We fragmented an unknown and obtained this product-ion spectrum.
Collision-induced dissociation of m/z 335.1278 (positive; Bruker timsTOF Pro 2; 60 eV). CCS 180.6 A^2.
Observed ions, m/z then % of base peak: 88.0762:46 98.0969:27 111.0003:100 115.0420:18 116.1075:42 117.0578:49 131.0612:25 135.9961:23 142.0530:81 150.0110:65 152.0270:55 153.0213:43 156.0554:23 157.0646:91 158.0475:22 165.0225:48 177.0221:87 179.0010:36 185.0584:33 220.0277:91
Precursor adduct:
[M+H]+
Neutral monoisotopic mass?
334.1197
What's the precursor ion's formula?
C16H20ClN4O2+
Identify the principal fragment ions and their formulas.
220.0277 C10H7ClN3O+; 177.0221 C9H6ClN2+; 142.0530 C9H6N2+; 111.0003 C6H4Cl+; 88.0762 C4H10NO+
Best-fit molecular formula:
C16H19ClN4O2
Which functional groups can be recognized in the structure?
urea, benzene ring, pyrazole, aryl chloride
Propose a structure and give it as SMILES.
CC1COCCCN1C(=O)Nc1ccn(-c2ccccc2Cl)n1
